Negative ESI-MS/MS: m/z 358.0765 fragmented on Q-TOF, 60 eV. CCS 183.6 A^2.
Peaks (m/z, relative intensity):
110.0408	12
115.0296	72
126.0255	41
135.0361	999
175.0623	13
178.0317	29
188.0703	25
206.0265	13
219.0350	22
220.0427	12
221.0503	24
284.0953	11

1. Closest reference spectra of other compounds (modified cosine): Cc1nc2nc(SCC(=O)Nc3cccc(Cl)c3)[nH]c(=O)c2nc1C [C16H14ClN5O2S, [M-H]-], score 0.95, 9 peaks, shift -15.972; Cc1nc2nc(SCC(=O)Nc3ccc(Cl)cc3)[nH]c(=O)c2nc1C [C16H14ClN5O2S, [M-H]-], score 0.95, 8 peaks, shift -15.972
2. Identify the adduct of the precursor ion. [M-H]-
3. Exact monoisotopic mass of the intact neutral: 359.0852
4. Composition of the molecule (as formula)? C16H14FN5O2S
5. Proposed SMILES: c12nc(C)c(C)nc1nc(SCC(=O)Nc1ccc(F)cc1)[nH]c2=O
6. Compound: 2-[(6,7-dimethyl-4-oxo-3,4-dihydropteridin-2-yl)sulfanyl]-N-(4-fluorophenyl)acetamide
